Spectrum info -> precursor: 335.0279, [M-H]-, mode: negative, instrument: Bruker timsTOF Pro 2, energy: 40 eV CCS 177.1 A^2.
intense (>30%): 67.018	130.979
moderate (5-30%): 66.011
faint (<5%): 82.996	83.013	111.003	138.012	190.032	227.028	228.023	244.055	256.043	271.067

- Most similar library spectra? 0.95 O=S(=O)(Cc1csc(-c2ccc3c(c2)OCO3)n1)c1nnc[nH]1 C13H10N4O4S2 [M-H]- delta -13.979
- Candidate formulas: C13H12N4O3S2 (+0.3 ppm), C8H12F4N4O2S2 (+4.2 ppm), C14H12ClF3O4 (-7.3 ppm); 120 CHNOPSFCl formulas within 10 ppm
- Elemental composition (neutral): C13H12N4O3S2
- Composition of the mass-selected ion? C13H11N4O3S2-
- Major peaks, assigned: 66.011 C2N3-
- Structure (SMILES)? c1c(OC)cccc1-c1nc(CS(=O)(=O)c2nnc[nH]2)cs1
